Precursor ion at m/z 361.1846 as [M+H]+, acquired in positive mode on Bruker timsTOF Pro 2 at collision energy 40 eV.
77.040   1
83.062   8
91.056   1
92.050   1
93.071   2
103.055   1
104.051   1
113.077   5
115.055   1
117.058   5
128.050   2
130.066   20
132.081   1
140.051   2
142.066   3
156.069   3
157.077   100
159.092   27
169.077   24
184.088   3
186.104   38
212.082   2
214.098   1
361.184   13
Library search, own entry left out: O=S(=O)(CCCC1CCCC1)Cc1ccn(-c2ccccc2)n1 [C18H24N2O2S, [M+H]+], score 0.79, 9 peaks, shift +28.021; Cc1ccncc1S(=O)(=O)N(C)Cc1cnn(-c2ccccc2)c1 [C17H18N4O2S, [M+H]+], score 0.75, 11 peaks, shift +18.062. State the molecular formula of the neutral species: C19H22F2N4O. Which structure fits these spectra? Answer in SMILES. O=C(NC1CCC(C(F)F)CC1)N1Cc2cnn(-c3ccccc3)c2C1.
